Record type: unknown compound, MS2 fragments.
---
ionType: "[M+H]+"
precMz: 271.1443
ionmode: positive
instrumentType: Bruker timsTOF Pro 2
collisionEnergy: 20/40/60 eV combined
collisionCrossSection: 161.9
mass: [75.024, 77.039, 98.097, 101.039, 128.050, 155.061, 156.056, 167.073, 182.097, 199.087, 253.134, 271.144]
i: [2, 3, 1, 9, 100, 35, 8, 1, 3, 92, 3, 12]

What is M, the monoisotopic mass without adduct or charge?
270.1368
Elemental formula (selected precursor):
C16H19N2O2+
State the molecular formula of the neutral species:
C16H18N2O2
Groups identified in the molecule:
amide, benzene ring, pyridine, morpholine
Suggested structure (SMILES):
C(=O)(c1nccc2ccccc12)N1CCOCC1(C)C
